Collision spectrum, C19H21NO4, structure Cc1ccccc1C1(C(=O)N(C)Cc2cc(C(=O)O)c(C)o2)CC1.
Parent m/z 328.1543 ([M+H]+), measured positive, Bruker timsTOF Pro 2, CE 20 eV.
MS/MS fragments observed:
[121.029, 5.2] (C7H5O2+)
[131.086, 73.3] (C10H11+)
[139.040, 100.0] (C7H7O3+)
[159.081, 75.2] (C11H11O+)
[190.124, 24.4] (C12H16NO+)
[202.124, 7.4] (C13H16NO+)
CCS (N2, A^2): 178.3
